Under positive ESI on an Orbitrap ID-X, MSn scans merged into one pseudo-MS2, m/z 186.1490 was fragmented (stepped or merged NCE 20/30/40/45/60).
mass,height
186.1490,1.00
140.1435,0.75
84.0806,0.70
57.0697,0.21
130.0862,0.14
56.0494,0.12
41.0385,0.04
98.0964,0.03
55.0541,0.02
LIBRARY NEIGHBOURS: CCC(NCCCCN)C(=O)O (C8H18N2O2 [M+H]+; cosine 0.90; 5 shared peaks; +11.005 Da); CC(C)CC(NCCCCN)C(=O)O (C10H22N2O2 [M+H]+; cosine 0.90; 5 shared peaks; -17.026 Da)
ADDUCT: [M+H]+
CANDIDATE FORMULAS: C10H19NO2 (+0.8 ppm)
FORMULA: C10H19NO2
SMILES: CC(C)CN1CCCCC1C(=O)O
